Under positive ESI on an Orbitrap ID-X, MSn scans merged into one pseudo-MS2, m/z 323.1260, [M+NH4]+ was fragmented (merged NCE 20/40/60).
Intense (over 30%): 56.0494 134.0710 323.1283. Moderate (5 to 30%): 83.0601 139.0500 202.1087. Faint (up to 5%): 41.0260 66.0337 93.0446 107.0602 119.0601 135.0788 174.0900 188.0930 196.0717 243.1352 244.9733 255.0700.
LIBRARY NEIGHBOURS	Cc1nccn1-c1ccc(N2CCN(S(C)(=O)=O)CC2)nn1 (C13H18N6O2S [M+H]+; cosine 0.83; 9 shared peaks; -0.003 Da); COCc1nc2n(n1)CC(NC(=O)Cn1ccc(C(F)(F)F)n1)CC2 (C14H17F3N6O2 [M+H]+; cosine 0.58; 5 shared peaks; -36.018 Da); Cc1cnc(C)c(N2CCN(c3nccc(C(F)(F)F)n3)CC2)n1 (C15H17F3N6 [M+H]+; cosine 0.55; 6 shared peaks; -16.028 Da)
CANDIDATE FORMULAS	C9H16F4N3O2P (+1.8 ppm), C15H16ClN3O2 (-3.0 ppm), C13H15ClF3N3 (+5.0 ppm); 26 CHNOPSFCl formulas within 5 ppm
FORMULA	C15H16ClN3O2
PRECURSOR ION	C15H20ClN4O2+
SMILES	O=C(Nc1nnc(-c2ccccc2Cl)o1)C1CCCCC1
